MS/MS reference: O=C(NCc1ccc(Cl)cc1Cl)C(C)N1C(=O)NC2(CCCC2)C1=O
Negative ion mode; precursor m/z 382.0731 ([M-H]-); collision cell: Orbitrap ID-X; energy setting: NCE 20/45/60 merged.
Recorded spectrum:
Mz = [41.9981,97.0403,153.0663,181.0978,382.0731]
RelativeIntensity = [31,3,87,19,100]
annotation = ["CNO-","C4H5N2O-","C7H9N2O2-","C9H13N2O2-","C17H18Cl2N3O3-"]
